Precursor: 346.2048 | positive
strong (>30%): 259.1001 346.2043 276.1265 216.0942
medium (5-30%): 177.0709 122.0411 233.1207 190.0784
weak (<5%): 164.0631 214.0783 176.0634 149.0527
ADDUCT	[M+H]+
CANDIDATE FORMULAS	C18H24FN5O (+3.0 ppm), C12H26F3N5O3 (-3.6 ppm), C13H27N7O2S (+8.2 ppm), C9H28ClN9O3 (-8.2 ppm), C17H32ClN3S (-8.8 ppm); 25 CHNOPSFCl formulas within 10 ppm
FORMULA	C18H24FN5O
FRAGMENTS	276.1265 C13H15FN5O+, 259.1001 C13H12FN4O+, 233.1207 C12H14FN4+, 216.0942 C12H11FN3+, 190.0784 C10H9FN3+
SMILES	CCC(C)(C)NC(=O)NC1CCc2nnc(-c3ccc(F)cc3)n2C1
INSTRUMENT	Bruker timsTOF Pro 2
COLLISION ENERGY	stepped 20/40/60 eV
CCS	183.7
